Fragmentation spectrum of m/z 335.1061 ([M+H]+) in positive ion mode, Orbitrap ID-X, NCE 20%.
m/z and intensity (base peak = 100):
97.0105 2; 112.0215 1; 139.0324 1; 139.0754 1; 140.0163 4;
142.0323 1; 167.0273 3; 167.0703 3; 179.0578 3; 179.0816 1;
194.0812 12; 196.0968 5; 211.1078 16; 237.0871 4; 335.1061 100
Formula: C16H18N2O4S
Smiles: COc1cc(OC)c(OC)cc1C=NNC(=O)Cc1cccs1
